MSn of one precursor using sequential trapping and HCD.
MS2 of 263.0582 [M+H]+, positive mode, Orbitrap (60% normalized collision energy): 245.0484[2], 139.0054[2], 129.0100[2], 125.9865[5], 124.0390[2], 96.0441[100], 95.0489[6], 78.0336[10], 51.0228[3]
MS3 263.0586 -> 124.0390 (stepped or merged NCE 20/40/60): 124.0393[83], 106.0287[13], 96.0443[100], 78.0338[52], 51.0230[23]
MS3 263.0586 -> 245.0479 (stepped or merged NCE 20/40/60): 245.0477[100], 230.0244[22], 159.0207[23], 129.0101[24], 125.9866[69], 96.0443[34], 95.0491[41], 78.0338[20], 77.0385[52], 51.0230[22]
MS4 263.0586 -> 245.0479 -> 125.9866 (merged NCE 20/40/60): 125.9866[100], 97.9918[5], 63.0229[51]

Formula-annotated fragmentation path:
C13H12ClN2O2+ -(H2O)-> C13H10ClN2O+ -(C7H7N2)-> C6H3ClO+
Proposed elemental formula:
C13H11ClN2O2
What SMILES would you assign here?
c1ccnc(C(=O)Nc2ccc(Cl)c(OC)c2)c1
